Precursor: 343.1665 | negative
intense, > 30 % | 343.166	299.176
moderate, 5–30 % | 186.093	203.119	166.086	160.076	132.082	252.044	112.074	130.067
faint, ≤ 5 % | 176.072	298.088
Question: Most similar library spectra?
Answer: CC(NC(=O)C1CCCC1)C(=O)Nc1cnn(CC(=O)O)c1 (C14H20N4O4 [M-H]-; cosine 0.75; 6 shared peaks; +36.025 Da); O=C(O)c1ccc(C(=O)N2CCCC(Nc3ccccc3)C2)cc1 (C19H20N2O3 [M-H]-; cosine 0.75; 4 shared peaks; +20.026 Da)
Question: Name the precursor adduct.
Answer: [M-H]-
Question: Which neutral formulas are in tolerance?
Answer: C19H24N2O4 (+0.5 ppm), C18H29ClO4 (-4.8 ppm), C17H21FN6O (-6.7 ppm); 51 CHNOPSFCl formulas within 10 ppm
Question: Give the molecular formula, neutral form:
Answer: C19H24N2O4
Question: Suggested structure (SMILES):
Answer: CC(NC(=O)C1CCCC1)C(=O)N1CCc2c(cccc2C(=O)O)C1
Question: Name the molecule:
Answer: 2-[2-(cyclopentylformamido)propanoyl]-1,2,3,4-tetrahydroisoquinoline-5-carboxylic acid
Question: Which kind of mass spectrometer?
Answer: Bruker timsTOF Pro 2
Question: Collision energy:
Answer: stepped 20/40/60 eV
Question: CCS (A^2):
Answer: 196.6
